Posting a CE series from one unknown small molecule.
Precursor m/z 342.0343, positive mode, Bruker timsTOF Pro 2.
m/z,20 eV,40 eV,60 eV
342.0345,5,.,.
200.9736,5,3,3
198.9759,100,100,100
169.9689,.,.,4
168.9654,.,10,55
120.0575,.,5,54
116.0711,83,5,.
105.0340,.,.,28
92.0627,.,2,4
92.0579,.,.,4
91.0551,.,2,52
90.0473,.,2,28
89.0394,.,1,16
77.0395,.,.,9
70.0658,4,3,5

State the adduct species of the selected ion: [M+H]+. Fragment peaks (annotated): 198.9759 C8H8BrO+; 168.9654 C7H6Br+; 120.0575 C8H8O+; 116.0711 C5H10NO2+; 105.0340 C7H5O+; 91.0551 C7H7+; 90.0473 C7H6+; 89.0394 C7H5+. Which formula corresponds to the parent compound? C14H16BrNO4. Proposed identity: 2-[2-(2-bromo-5-methoxyphenyl)-N-cyclopropylacetamido]acetic acid. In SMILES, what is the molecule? COc1ccc(Br)c(CC(=O)N(CC(=O)O)C2CC2)c1.
